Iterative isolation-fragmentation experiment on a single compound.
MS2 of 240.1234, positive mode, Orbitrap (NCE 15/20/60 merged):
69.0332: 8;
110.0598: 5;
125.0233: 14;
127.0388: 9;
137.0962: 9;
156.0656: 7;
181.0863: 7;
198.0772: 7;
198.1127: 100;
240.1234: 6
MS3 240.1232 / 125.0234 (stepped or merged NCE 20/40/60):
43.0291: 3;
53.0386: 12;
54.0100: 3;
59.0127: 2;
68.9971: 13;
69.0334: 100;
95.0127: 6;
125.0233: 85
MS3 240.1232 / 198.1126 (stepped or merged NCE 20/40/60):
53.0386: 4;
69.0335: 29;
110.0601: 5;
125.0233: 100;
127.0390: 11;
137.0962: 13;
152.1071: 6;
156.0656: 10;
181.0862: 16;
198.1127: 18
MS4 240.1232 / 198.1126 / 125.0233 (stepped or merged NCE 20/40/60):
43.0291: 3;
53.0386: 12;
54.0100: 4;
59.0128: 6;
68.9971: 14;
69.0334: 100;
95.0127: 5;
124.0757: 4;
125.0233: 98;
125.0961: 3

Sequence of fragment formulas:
C12H18NO4+, minus C6H13NO gives C6H5O3+
C12H18NO4+, minus C2H2O gives C10H16NO3+, minus C4H11N gives C6H5O3+
{"adduct": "[M+H]+", "formula": "C12H17NO4", "smiles": "COc1cc(C(NC(C)=O)C(C)C)oc(=O)c1", "name": "Campyrone C", "reported_from": "Aspergillus niger"}
